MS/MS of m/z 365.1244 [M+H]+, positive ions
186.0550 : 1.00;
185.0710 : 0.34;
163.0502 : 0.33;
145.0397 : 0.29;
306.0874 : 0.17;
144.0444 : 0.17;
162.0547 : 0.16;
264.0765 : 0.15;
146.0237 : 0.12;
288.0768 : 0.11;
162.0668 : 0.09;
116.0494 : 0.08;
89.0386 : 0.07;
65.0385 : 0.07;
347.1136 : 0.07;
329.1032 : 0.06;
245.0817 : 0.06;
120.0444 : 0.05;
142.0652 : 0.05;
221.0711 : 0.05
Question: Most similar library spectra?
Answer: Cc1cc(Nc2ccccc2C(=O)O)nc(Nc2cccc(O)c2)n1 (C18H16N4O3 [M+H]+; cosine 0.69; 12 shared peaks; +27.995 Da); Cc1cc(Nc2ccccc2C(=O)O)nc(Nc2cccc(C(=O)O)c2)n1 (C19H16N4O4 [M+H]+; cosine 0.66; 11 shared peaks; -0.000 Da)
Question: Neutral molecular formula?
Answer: C19H16N4O4
Question: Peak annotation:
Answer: 347.1136 C19H15N4O3+, 288.0768 C17H10N3O2+, 89.0386 C7H5+
Question: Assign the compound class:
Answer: Benzoic acids and derivatives
Question: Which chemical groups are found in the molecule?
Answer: carboxylic acid, aniline nitrogen, benzene ring, pyrimidine
Question: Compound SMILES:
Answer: Cc1cc(Nc2ccccc2C(=O)O)nc(Nc2ccc(C(=O)O)cc2)n1
Question: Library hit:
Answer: Bisanilinopyrimidine, 3k
Question: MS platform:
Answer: Orbitrap ID-X
Question: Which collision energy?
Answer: NCE 60%
